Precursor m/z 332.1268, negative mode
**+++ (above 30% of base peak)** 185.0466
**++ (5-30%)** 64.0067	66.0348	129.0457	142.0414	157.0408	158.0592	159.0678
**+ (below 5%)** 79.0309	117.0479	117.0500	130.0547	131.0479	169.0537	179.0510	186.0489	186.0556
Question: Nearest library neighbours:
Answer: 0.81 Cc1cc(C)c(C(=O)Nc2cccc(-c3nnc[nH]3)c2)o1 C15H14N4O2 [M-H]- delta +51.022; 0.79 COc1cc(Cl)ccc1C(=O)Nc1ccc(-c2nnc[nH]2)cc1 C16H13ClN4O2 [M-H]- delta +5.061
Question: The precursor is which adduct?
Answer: [M-H]-
Question: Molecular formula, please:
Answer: C17H15N7O
Question: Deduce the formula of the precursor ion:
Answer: C17H14N7O-
Question: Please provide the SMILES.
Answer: Cn1ncc(C(=O)Nc2ccc(-c3nnc[nH]3)cc2)c1-n1cccc1
Question: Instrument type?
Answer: Bruker timsTOF Pro 2
Question: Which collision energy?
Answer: 60 eV
Question: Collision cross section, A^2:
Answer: 183.7
